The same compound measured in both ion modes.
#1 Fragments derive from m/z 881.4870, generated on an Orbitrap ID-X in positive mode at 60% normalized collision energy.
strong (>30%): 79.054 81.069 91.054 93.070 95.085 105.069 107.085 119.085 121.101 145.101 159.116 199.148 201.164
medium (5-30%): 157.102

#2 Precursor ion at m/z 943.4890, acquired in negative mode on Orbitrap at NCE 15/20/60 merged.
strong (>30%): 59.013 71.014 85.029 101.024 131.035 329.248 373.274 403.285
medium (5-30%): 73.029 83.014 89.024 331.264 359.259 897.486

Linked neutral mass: 898.4903 from 881.4870 as [M+H-H2O]+, 898.4908 from 943.4890 as [M+HCOO]-
1. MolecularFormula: C46H74O17
2. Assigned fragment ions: from the [M+H-H2O]+ precursor, 95.085 C7H11+, 93.070 C7H9+, 91.054 C7H7+, 81.069 C6H9+, 79.054 C6H7+
3. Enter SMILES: CC(C)=CC1CC(O)(C2CCC3(C)C2CCC2C4(C=O)CCC(OC5OCC(O)C(OC6OCC(O)C(O)C6O)C5OC5OC(C)C(O)C(O)C5O)C(C)(C)C4CCC23C)C(O)O1
4. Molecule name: Gypenoside A
